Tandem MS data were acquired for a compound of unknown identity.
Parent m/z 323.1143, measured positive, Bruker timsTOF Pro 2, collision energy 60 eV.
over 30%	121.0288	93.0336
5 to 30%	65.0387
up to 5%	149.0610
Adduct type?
[M+H]+
Composition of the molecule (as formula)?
C17H14N4O3
Contained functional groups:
benzene ring, pyridine
Enter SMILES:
c12cc(-c3nnc(-c4ccc(OCC)cc4)o3)cnc1onc2C
